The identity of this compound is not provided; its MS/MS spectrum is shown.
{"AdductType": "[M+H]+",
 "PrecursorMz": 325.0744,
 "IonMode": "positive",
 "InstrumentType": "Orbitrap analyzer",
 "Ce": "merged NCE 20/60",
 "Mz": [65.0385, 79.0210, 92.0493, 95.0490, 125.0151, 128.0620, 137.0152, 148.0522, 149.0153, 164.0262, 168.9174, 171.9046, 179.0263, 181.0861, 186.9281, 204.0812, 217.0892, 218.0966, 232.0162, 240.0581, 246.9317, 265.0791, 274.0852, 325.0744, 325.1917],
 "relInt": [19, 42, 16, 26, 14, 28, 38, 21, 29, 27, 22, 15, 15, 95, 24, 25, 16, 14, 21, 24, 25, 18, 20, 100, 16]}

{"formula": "C18H13ClN2O2", "smiles": "O=C1NN(c2ccccc2)C(=O)C1=CC=Cc1ccccc1Cl", "name": "CPYPP"}
